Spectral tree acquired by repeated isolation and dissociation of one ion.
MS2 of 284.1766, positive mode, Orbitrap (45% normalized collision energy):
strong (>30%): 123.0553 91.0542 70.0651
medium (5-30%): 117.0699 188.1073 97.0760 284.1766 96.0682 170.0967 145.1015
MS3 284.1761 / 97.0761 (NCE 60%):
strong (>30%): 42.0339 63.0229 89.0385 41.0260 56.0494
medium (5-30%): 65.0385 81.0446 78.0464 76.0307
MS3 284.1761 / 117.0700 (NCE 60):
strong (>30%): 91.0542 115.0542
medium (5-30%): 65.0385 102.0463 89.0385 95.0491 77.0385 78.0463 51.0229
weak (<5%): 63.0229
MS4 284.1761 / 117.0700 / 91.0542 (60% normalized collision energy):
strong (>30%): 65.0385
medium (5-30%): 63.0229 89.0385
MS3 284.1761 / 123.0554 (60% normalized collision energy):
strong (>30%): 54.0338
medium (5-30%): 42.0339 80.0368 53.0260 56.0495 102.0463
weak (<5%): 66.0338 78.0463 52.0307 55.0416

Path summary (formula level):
C17H22N3O+, minus C12H13NO gives C5H9N2+
C17H22N3O+, minus C8H13N3O gives C9H9+, minus C2H2 gives C7H7+
C17H22N3O+, minus C11H15N gives C6H7N2O+
Question: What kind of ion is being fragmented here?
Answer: [M+H]+
Question: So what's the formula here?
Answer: C17H21N3O
Question: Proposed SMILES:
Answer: Cc1cc(C(=O)N2CCCC2Cc2ccccc2)n(C)n1
